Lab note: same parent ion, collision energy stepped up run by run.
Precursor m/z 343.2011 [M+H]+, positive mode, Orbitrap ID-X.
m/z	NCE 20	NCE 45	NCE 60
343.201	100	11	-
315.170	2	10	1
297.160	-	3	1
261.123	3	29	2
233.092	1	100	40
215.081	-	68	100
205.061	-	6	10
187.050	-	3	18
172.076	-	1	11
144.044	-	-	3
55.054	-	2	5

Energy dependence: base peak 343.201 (C20H27N2O3+) at low CE -> 215.081 (C12H11N2O2+) at high CE.
fragments	315.170 C18H23N2O3+, 261.123 C14H17N2O3+, 233.092 C12H13N2O3+, 215.081 C12H11N2O2+, 172.076 C11H10NO+
formula	C20H26N2O3
smiles	CCOC(=O)c1cnc2ccc(OCC)cc2c1NC1CCCCC1
